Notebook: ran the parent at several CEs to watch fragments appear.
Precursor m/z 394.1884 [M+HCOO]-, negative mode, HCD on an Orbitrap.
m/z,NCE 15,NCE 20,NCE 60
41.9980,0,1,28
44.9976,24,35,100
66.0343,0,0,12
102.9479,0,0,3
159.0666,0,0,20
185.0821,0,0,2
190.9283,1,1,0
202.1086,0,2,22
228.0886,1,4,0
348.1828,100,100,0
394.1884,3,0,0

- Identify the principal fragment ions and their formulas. 348.1828 C20H22N5O-, 66.0343 C4H4N-, 41.9980 CNO-
- What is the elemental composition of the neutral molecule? C20H23N5O
- Connectivity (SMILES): CCC(C(=O)NCCNc1ccc(-n2cccc2)nn1)c1ccccc1
